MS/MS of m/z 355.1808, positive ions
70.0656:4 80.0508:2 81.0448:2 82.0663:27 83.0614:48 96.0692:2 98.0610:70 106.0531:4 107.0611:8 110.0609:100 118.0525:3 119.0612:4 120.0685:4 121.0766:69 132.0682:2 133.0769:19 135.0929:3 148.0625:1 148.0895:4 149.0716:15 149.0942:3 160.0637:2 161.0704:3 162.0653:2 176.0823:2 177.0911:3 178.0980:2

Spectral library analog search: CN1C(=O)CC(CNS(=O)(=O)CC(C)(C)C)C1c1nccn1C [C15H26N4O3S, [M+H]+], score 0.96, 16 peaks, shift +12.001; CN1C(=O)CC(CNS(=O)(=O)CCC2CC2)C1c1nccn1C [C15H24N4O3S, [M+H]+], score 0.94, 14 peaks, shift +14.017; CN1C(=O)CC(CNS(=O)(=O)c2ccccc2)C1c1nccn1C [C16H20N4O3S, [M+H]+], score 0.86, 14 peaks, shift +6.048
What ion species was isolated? [M+H]+
What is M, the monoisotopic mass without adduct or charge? 354.1726
Which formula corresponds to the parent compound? C16H26N4O3S
Annotated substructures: lactam; sulfonamide; imidazole
Identify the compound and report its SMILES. CN1C(=O)CC(CNS(=O)(=O)CC2CCCC2)C1c1nccn1C
Which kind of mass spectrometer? Bruker timsTOF Pro 2
CE: 60 eV
Collision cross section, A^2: 185.7
